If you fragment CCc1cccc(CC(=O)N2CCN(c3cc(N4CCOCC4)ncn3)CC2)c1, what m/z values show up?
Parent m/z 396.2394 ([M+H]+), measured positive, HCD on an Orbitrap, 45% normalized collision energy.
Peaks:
mz <- c(105.070, 119.085, 181.108, 190.123, 207.124, 233.140, 250.166, 292.177)
intensity <- c(10, 45, 10, 6, 78, 7, 100, 9)
ion <- c("C8H9+", "C9H11+", "C8H13N4O+", "C12H16NO+", "C10H15N4O+", "C12H17N4O+", "C12H20N5O+", "C14H22N5O2+")
